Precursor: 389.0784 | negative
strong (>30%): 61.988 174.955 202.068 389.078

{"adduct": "[M-H]-", "formula": "C19H19FN2O2S2", "smiles": "Cc1cccc(-c2nc(C)c(CCNS(=O)(=O)c3ccccc3F)s2)c1", "instrument": "Orbitrap ID-X", "collision_energy": "NCE 20%"}
